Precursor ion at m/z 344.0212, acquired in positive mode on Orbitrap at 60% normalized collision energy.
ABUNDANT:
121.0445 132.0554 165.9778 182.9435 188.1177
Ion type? [M+H-H2O]+. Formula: C17H12FNO3S2.
